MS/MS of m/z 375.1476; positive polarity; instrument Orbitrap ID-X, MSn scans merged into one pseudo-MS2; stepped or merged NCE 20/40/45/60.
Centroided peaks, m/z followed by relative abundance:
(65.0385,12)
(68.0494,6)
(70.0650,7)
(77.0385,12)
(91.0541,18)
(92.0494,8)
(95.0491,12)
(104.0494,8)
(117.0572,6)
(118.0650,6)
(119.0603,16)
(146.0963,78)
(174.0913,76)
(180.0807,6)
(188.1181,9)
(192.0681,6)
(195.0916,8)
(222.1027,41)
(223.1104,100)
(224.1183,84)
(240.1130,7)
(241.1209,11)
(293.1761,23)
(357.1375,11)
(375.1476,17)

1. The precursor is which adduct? [M+H]+
2. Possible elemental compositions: C18H22N4O3S (-2.5 ppm), C16H16F2N8O (-3.2 ppm), C11H27N4O6PS (+3.8 ppm), C14H18N10OS (+4.7 ppm); 51 CHNOPSFCl formulas within 5 ppm
3. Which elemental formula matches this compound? C18H22N4O3S
4. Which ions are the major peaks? 357.1375 C18H21N4O2S+; 240.1130 C14H14N3O+; 224.1183 C14H14N3+; 222.1027 C14H12N3+; 119.0603 C7H7N2+; 104.0494 C7H6N+; 92.0494 C6H6N+; 77.0385 C6H5+
5. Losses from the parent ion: H2O (water) to 357.1375
6. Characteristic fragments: 77.0385 = phenyl; 70.0650 = pyrrolinium (proline/pyrrolidine immonium)
7. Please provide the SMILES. c1(C2CC2)[nH]nc(NC(=O)c2ccc(S(=O)(=O)N3CCCC3)cc2)c1C
